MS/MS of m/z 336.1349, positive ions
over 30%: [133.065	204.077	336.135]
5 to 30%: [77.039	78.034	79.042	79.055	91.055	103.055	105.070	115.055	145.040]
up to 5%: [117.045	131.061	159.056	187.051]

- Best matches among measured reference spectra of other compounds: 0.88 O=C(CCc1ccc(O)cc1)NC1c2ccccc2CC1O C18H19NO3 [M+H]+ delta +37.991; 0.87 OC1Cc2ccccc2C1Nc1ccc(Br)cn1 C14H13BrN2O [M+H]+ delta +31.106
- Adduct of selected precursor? [M+H]+
- Uncharged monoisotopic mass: 335.1270
- Assigned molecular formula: C19H17N3O3
- SMILES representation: Cc1onc(-c2cccnc2)c1C(=O)NC1c2ccccc2CC1O
- Proposed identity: N-[(1S,2R)-2-hydroxy-2,3-dihydro-1H-inden-1-yl]-5-methyl-3-(pyridin-3-yl)-1,2-oxazole-4-carboxamide
- Instrument: Bruker timsTOF Pro 2
- CE: 20/40/60 eV combined
- Collision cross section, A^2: 184.1
